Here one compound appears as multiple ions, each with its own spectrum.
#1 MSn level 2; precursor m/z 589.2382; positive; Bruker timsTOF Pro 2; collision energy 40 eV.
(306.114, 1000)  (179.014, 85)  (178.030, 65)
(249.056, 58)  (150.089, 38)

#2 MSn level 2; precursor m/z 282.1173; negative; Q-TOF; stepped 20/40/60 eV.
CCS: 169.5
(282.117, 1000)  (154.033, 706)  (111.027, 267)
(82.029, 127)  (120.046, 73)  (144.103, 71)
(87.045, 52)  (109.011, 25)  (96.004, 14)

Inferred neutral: 283.1245 from 589.2382 as [2M+Na]+, 283.1246 from 282.1173 as [M-H]-
Question: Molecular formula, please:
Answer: C14H21NO3S
Question: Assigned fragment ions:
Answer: from the [M-H]- precursor, 154.033 C7H8NOS-, 144.103 C7H14NO2-, 111.027 C6H7S-, 87.045 C4H7O2-, 82.029 C4H4NO-
Question: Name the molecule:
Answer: 2,2,3-trimethyl-3-[3-(thiophen-2-yl)propanamido]butanoic acid
Question: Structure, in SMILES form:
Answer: CC(C)(NC(=O)CCc1cccs1)C(C)(C)C(=O)O
